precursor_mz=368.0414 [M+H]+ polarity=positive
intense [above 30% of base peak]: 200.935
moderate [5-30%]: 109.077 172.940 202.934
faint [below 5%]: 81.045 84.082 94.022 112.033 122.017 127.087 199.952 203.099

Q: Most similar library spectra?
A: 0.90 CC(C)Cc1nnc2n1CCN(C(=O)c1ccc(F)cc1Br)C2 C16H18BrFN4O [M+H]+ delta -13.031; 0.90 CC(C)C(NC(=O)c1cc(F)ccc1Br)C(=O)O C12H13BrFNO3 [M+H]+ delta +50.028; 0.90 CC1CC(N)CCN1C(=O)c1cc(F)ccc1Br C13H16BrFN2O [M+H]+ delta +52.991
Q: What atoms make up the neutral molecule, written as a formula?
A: C15H15BrFN3O2
Q: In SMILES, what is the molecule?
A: CC(=O)N1CCCC(c2noc(-c3ccc(Br)cc3F)n2)C1
Q: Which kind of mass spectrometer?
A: Bruker timsTOF Pro 2
Q: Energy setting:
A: 60 eV
Q: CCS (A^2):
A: 171.9
